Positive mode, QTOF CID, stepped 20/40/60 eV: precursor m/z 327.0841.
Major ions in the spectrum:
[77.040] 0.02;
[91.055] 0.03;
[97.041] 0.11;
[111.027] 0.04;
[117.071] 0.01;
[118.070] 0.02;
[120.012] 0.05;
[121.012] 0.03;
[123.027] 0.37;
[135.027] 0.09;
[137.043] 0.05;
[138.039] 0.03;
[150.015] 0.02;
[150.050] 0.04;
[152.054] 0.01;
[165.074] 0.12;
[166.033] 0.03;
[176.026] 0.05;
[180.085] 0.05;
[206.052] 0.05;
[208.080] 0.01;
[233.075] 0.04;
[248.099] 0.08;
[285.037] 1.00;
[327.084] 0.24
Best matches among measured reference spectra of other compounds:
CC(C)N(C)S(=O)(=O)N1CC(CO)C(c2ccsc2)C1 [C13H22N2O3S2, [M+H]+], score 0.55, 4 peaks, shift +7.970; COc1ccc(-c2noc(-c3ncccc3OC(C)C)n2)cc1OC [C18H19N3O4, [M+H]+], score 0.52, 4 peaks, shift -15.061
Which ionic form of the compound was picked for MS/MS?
[M+H]+
Formulas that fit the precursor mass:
C11H16F6O2S (-2.1 ppm), C14H18N2O3S2 (+2.9 ppm), C10H17F2N4O2PS (-3.0 ppm), C16H17Cl2FN2 (+4.7 ppm), C13H17F3O4S (-9.6 ppm); 83 CHNOPSFCl formulas within 10 ppm
Top-ranked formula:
C14H18N2O3S2
What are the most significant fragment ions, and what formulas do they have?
285.037 C11H13N2O3S2+; 165.074 C10H13S+; 123.027 C7H7S+
functional_groups:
sulfone, thioether, benzene ring
Assigned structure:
CC(C)c1ccc(SCc2nc(CS(C)(=O)=O)no2)cc1
